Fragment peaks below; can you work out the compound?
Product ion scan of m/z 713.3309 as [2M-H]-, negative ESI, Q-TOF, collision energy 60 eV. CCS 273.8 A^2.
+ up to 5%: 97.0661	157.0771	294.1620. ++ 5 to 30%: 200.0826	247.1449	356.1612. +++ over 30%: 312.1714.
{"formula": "C19H23N3O4", "smiles": "Cc1c(C(=O)O)cnn1-c1ccc(C(=O)NCC2CCCCC2O)cc1", "name": "1-(4-{[(2-hydroxycyclohexyl)methyl]carbamoyl}phenyl)-5-methyl-1H-pyrazole-4-carboxylic acid"}
